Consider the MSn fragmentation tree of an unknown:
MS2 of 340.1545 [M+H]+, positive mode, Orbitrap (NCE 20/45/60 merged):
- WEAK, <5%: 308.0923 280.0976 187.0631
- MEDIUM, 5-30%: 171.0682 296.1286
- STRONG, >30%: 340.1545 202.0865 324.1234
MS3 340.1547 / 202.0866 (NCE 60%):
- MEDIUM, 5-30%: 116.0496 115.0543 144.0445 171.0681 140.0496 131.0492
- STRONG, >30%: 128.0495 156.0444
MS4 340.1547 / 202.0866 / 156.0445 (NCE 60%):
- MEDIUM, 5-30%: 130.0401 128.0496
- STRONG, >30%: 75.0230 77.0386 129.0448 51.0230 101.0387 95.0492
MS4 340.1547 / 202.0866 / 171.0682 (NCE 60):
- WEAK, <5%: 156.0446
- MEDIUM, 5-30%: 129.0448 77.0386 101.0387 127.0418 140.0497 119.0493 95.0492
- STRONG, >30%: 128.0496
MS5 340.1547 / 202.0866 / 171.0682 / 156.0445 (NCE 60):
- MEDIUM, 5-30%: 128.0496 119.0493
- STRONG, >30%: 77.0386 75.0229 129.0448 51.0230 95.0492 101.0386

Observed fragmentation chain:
C20H22NO4+, minus C8H10O2 gives C12H12NO2+, minus C2H6O gives C10H6NO+
C20H22NO4+, minus C8H10O2 gives C12H12NO2+, minus CH3O gives C11H9NO+, minus CH3 gives C10H6NO+
Formula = C20H21NO4
Smiles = COc1ccc(Cc2nccc3cc(OC)c(OC)cc23)cc1OC
Name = papaverine
Main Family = Papaveraceae
